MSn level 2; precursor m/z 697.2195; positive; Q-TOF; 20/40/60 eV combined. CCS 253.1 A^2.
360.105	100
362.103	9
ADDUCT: [2M+Na]+
FORMULA: C17H20FNO3S
